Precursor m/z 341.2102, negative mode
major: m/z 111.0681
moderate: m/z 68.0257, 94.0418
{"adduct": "[M-H]-", "candidate_formulas": "C20H29F3O (+1.2 ppm), C18H26N6O (+1.9 ppm), C12H28F2N6O3 (-4.7 ppm); 26 CHNOPSFCl formulas within 10 ppm", "formula": "C18H26N6O", "precursor_ion": "C18H25N6O-", "smiles": "CC(NC(=O)NCC1CCN(Cc2ccccc2)CC1)c1nc[nH]n1", "name": "1-[(1-benzylpiperidin-4-yl)methyl]-3-[1-(1H-1,2,4-triazol-3-yl)ethyl]urea", "instrument": "Bruker timsTOF Pro 2", "collision_energy": "60 eV", "ccs": "190.3"}
